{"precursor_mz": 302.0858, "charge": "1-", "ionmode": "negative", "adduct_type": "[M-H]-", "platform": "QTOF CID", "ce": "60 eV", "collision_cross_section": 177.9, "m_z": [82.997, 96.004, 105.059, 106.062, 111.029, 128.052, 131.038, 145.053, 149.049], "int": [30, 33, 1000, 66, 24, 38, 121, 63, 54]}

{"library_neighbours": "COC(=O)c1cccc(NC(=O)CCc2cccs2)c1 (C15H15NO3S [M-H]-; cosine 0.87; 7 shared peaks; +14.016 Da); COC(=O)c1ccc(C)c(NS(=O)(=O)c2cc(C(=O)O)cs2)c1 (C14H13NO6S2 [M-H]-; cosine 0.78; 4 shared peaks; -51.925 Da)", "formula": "C16H17NO3S", "groups": "ester; amide; methoxy; benzene ring; thiophene", "smiles": "COC(=O)c1ccc(C)c(NC(=O)CCc2cccs2)c1"}
